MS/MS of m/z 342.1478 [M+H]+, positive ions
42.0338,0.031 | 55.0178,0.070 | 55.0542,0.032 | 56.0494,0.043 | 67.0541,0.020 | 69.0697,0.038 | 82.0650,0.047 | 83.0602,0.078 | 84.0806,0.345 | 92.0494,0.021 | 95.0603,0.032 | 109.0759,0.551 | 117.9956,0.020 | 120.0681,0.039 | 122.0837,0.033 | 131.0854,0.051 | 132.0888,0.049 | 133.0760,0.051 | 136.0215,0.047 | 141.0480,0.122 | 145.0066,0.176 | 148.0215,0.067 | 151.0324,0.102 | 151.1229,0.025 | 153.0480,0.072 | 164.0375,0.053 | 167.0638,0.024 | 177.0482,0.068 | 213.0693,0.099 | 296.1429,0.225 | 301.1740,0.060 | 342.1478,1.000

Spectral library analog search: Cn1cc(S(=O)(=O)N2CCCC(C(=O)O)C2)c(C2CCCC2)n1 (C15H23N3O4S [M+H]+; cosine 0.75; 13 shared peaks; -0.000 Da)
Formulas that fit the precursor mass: C13H25F2N3OS2 (-0.5 ppm), C18H19F4NO (+0.7 ppm), C15H23N3O4S (-1.2 ppm), C17H24ClNO4 (+3.3 ppm), C15H21ClFN5O (-3.9 ppm); 26 CHNOPSFCl formulas within 5 ppm
Give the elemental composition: C15H23N3O4S
Give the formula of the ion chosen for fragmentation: C15H24N3O4S+
Assigned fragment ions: 296.1429 C14H22N3O2S+, 109.0759 C6H9N2+, 84.0806 C5H10N+
Characteristic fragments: 84.0806 = tetrahydropyridinium (piperidine type)
Functional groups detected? carboxylic acid; sulfonamide; piperidine; pyrazole
Elucidated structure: Cn1cc(S(=O)(=O)N2CCCCC2C(=O)O)c(C2CCCC2)n1
Instrument: Orbitrap ID-X, MSn scans merged into one pseudo-MS2
Energy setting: stepped or merged NCE 15/20/40/60
